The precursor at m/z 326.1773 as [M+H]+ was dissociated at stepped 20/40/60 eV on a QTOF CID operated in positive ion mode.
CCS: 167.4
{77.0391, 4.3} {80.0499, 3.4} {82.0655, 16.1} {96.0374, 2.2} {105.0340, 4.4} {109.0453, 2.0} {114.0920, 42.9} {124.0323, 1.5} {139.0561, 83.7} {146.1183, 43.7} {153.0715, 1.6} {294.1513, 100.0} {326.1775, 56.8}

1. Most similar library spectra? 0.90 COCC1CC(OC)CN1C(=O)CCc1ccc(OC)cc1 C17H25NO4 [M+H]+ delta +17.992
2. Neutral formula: C17H24FNO4
3. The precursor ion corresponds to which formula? C17H25FNO4+
4. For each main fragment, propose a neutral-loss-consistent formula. 294.1513 C16H21FNO3+; 146.1183 C7H16NO2+; 139.0561 C8H8FO+
5. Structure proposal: COCC1CC(OC)CN1C(=O)CCc1ccc(OC)c(F)c1
